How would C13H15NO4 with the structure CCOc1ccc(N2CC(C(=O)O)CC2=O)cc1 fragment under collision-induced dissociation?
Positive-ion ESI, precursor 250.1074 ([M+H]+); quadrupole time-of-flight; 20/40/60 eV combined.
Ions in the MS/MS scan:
Dominant (>30%): [250.108 [C13H16NO4+], 150.092 [C9H12NO+], 122.061 [C7H8NO+]]
Intermediate (5-30%): [204.102 [C12H14NO2+], 109.053 [C6H7NO+], 108.045 [C6H6NO+], 94.042 [C6H6O+], 77.039 [C6H5+]]
CCS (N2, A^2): 158.0
